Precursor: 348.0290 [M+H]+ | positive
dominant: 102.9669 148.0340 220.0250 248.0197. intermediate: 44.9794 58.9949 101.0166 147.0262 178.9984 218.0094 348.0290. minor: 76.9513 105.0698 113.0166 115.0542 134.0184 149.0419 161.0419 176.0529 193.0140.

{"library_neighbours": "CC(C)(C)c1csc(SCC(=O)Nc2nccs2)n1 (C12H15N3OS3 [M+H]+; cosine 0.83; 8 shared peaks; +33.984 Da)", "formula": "C15H13N3OS3", "fragments": "248.0197 C12H10NOS2+, 220.0250 C11H10NS2+, 58.9949 C2H3S+", "groups": "amide; thioether; benzene ring; thiazole", "smiles": "Cc1ccc(-c2csc(SCC(=O)Nc3nccs3)n2)cc1", "instrument": "Orbitrap ID-X, MSn scans merged into one pseudo-MS2", "collision_energy": "stepped or merged NCE 15/20/40/60"}
